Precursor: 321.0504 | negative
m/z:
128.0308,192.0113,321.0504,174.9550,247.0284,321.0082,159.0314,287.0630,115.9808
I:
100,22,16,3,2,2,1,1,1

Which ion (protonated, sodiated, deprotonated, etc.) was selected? [M-H]-. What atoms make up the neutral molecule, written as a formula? C15H12F2N2O2S. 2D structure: Fc1cc(F)cc(NC(=S)NCc2ccc3c(c2)OCO3)c1. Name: N-(1,3-benzodioxol-5-ylmethyl)-N'-(3,5-difluorophenyl)thiourea. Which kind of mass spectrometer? Orbitrap ID-X. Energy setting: 20% (normalized).
